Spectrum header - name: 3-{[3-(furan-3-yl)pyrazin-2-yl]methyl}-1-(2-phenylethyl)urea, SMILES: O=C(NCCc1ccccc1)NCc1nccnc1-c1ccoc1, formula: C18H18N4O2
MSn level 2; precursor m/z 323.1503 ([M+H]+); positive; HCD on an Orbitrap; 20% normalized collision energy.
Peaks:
{"ions": [[105.0697, 0.05, "C8H9+"], [122.0963, 0.15, "C8H12N+"], [159.0551, 0.34, "C9H7N2O+"], [176.0818, 1.00, "C9H10N3O+"], [202.0610, 0.38, "C10H8N3O2+"], [323.1474, 0.02]]}
